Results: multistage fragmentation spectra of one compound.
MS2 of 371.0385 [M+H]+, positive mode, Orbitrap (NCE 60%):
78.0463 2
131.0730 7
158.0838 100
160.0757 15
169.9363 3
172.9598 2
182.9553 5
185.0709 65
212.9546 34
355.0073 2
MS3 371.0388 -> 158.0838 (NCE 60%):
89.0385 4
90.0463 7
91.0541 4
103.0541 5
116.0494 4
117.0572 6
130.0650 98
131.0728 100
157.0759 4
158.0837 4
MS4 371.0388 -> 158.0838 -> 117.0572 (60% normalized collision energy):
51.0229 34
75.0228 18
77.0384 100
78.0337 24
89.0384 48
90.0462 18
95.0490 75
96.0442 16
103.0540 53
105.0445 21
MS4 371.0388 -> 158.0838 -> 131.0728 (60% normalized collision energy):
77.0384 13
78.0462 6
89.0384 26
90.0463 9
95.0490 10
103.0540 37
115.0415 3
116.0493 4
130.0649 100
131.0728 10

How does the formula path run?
C18H16BrN2O2+ -(C8H6BrO2)-> C10H10N2+ -(C2H3N)-> C8H7N+
C18H16BrN2O2+ -(C8H6BrO2)-> C10H10N2+ -(CHN)-> C9H9N+
Empirical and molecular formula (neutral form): C18H15BrN2O2. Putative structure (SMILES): COc1ccc(Br)cc1C(=O)Nc1cccc2nc(C)ccc12.
